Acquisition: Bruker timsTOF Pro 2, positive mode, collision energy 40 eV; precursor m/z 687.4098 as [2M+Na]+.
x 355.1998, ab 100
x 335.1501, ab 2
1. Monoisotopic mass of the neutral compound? 332.2100
2. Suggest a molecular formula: C19H28N2O3
3. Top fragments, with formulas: 355.1998 C19H28N2NaO3+
